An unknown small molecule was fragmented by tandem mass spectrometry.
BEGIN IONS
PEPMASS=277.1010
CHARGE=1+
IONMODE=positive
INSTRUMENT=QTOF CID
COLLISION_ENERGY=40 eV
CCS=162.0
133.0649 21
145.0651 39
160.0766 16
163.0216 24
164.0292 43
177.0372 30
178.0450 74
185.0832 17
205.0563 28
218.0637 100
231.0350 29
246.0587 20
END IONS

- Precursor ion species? [M+H]+
- Identify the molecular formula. C14H16N2O2S
- What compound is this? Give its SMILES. CNC(=O)Cc1nc(-c2ccc(C)cc2OC)cs1
